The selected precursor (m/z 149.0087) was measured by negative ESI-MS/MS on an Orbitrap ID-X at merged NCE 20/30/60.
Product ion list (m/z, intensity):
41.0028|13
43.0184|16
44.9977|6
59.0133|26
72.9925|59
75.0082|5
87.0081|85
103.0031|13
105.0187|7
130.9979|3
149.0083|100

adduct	[M-H]-
formula	C4H6O6
smiles	O=C(O)C(O)C(O)C(=O)O
name	Tartaric acid
reported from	Punica granatum, Vitis vinifera, Tamarindus indica and 3 more
